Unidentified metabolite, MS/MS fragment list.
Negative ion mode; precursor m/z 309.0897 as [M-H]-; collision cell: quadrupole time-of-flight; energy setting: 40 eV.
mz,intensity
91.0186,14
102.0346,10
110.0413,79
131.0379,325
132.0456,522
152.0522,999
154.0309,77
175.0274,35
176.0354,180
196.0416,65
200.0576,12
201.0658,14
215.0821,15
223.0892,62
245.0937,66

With [M-H]- as the ion type, we get M = 309.0897 + 1.0073 = 310.0970.
55 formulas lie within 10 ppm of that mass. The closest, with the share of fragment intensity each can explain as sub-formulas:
C14H15FN2O5 +1.5 ppm, 100%
C8H19N6O3PS -2.3 ppm, 100%
C10H14N8O2S +3.0 ppm, 100%
C8H16FN6O4P +4.9 ppm, 100%
C12H12F2N6O2 -6.5 ppm, 100%
Fragment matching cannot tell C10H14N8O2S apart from C14H15FN2O5; the correct formula is C14H15FN2O5 (+1.5 ppm, RDBE 8).
Top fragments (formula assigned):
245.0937 C13H13N2O3-, loss of CHFO2
223.0892 C11H12FN2O2-, loss of C3H2O3
196.0416 C9H7FNO3-, loss of C5H7NO2
176.0354 C9H6NO3-, loss of C5H8FNO2
175.0274 C9H5NO3-, loss of C5H9FNO2
152.0522 C8H7FNO-, loss of C6H7NO4
132.0456 C8H6NO-, loss of C6H8FNO4
131.0379 C8H5NO-, loss of C6H9FNO4
110.0413 C6H5FN-, loss of C8H9NO5
Record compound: 4-(3-acetamido-4-fluorobenzoyl)morpholine-3-carboxylic acid [C14H15FN2O5] CC(=O)Nc1cc(C(=O)N2CCOCC2C(=O)O)ccc1F
